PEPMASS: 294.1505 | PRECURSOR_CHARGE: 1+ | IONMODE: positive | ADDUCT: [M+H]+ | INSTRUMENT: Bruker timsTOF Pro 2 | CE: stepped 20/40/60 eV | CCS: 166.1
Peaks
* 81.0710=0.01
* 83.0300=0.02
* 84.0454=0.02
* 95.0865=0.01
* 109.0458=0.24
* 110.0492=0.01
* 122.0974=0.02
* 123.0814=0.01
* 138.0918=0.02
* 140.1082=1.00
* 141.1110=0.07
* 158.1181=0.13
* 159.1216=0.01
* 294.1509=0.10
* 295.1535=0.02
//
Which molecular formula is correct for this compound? C16H20FNO3. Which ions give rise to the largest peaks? 158.1181 C8H16NO2+; 140.1082 C8H14NO+; 109.0458 C7H6F+. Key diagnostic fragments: 109.0458 = fluorobenzyl. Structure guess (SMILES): O=C(O)CCC1CCCCN1C(=O)Cc1ccc(F)cc1.
